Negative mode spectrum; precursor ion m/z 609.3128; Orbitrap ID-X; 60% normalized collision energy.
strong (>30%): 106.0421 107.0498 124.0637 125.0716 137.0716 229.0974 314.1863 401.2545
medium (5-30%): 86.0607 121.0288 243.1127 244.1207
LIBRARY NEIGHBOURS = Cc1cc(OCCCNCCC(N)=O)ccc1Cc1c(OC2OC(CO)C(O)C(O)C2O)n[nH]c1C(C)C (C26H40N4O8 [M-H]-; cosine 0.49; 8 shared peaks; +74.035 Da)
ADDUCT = [M+HCOO]-
FORMULA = C28H44N4O8
FRAGMENTS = 314.1863 C18H24N3O2-; 243.1127 C14H15N2O2-; 137.0716 C7H9N2O-; 125.0716 C6H9N2O-; 124.0637 C6H8N2O-; 107.0498 C7H7O-; 86.0607 C4H8NO-
SMILES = OC1C(O)C(CO)OC(Oc2n[nH]c(C(C)C)c2Cc2ccc(OCCCNCC(C)(C)C(N)=O)cc2C)C1O
NAME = Mizagliflozin
